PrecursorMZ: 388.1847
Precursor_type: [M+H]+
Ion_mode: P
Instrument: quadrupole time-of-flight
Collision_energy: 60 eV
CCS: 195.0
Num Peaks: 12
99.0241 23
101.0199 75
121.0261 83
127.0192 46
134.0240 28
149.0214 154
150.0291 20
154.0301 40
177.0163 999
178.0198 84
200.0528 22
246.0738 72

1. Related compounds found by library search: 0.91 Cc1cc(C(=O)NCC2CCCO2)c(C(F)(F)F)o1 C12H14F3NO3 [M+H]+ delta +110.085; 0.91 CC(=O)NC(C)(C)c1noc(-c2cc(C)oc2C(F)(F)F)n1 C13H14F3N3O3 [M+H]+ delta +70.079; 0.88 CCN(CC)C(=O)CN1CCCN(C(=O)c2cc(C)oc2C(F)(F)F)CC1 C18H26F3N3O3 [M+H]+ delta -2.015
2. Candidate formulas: C18H24F3N3O3 (+1.2 ppm), C14H29NO11 (+8.7 ppm), C10H26FN9O4S (-9.9 ppm); 81 CHNOPSFCl formulas within 10 ppm
3. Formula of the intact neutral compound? C18H24F3N3O3
4. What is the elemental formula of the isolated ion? C18H25F3N3O3+
5. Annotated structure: C1CCN(C(=O)CN2CCN(C(=O)c3cc(C)oc3C(F)(F)F)CC2)CC1
